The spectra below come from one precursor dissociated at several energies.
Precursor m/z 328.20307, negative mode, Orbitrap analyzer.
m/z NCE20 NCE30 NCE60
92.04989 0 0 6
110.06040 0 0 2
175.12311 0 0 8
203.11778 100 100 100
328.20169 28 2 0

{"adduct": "[M-H]-", "formula": "C19H27N3O2", "smiles": "O=C(Nc1cccc(C(=O)N2CCCCC2)c1)NC1CCCCC1"}
